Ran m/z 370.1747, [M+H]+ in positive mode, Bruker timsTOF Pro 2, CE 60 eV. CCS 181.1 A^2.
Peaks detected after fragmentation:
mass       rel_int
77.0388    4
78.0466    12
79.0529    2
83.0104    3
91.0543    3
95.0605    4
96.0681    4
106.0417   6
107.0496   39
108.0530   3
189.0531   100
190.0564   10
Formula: C18H22F3N3O2
Smiles: Cn1ccnc1C1OCCCC1NCc1ccc(OCC(F)(F)F)cc1
